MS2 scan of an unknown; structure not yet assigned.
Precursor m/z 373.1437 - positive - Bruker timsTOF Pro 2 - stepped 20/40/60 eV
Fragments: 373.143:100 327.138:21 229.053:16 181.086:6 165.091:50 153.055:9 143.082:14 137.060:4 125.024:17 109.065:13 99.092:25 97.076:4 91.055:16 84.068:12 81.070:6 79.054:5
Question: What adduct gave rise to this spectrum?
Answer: [M+H]+
Question: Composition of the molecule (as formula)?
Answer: C16H24N2O6S
Question: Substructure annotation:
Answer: carboxylic acid; tertiary amine; sulfonamide; benzene ring; piperazine
Question: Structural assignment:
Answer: c1(S(=O)(=O)N2CCN(CC(=O)O)CC2)ccc(OCC)c(OCC)c1
